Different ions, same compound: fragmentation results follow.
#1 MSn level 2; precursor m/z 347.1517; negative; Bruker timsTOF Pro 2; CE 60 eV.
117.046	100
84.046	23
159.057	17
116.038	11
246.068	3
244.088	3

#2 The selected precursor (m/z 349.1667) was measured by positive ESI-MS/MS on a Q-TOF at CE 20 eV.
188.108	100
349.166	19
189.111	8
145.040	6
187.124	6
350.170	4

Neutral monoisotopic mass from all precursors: 348.1590 from 347.1517 as [M-H]-; 348.1594 from 349.1667 as [M+H]+.
Which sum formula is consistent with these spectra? C20H20N4O2
Which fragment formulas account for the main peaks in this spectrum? from the [M-H]- precursor, 159.057 C9H7N2O-, 117.046 C7H5N2-, 116.038 C7H4N2-, 84.046 C4H6NO-
Give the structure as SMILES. O=C(NC(CN1CCCC1=O)c1ccccc1)c1cccc2cn[nH]c12
What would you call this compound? N-[2-(2-oxopyrrolidin-1-yl)-1-phenylethyl]-1H-indazole-7-carboxamide
